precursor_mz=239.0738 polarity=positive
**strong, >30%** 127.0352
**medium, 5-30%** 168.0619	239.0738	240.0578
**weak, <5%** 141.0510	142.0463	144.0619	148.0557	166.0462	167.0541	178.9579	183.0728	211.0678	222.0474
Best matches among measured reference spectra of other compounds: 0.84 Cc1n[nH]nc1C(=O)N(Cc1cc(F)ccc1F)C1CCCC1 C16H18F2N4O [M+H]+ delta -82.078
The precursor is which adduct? [M+H]+
Formula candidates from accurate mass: C10H8F2N4O (-0.4 ppm), C12H14O3S (+0.7 ppm), C10H16F2S2 (+1.6 ppm), C9H15FO4S (-4.1 ppm); 8 CHNOPSFCl formulas within 5 ppm
Determine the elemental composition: C10H8F2N4O
Structure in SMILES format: c1cc(F)c(Cn2cc(C(N)=O)nn2)c(F)c1
Proposed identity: Rufinamide
MS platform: Orbitrap ID-X
CE: NCE 15%
